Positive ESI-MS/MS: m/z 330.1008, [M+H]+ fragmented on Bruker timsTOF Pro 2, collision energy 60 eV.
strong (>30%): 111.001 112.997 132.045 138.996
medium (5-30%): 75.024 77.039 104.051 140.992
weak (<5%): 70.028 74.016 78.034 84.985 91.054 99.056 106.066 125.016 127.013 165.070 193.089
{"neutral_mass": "329.0931", "diagnostic_ions": "125.016 = chlorobenzyl; 91.054 = benzyl/tropylium; 77.039 = phenyl", "formula": "C17H16ClN3O2", "groups": "amide, urea, benzene ring, aryl chloride", "smiles": "O=C(Nc1ccccc1CN1CCNC1=O)c1ccccc1Cl", "name": "2-chloro-N-{2-[(2-oxoimidazolidin-1-yl)methyl]phenyl}benzamide"}
